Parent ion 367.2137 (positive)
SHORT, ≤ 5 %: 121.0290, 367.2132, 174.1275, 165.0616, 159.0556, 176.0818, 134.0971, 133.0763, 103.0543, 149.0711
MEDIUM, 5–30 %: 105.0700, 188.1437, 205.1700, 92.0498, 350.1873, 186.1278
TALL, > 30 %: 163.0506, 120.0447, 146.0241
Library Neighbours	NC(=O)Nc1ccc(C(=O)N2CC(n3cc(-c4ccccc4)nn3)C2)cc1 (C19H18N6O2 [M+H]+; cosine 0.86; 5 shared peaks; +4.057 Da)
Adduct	[M+H]+
Formula	C21H26N4O2
Precursor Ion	C21H27N4O2+
Fragments	188.1437 C13H18N+, 163.0506 C8H7N2O2+, 146.0241 C8H4NO2+, 120.0447 C7H6NO+, 105.0700 C8H9+
Smiles	c1cccc(CCN2CCC(CNC(=O)c3ccc(NC(N)=O)cc3)C2)c1
Instrument	Bruker timsTOF Pro 2
Collision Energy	40 eV
Ccs	193.6
